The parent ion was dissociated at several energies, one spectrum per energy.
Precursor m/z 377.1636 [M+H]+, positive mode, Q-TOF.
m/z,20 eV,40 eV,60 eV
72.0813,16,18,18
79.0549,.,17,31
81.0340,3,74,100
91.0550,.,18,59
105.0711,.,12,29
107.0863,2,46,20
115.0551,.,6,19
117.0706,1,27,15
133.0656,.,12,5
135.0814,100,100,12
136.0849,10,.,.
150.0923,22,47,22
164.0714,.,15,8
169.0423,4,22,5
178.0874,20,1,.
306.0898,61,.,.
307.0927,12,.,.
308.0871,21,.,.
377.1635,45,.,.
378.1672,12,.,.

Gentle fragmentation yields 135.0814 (C9H11O+) as the main ion, while stronger fragmentation makes 81.0340 (C5H5O+) the main ion.
Which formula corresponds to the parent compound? C20H25ClN2O3. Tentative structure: CC(C)(Oc1ccc(Cl)cc1)C(=O)NCC(c1ccco1)N1CCCC1. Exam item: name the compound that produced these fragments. 2-(4-chlorophenoxy)-N-[2-(furan-2-yl)-2-(pyrrolidin-1-yl)ethyl]-2-methylpropanamide.
